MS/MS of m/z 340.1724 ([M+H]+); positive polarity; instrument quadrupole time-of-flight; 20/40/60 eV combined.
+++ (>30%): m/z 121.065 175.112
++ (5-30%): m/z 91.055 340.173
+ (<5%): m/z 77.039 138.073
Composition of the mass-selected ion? C18H24F2NO3+
MS2 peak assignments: 121.065 C8H9O+; 91.055 C7H7+
Which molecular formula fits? C18H23F2NO3
Groups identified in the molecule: amide, methoxy, benzene ring, pyrrolidine
Structural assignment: COc1cccc(C2(C(=O)N3CCC(OC(F)F)C3)CCCC2)c1
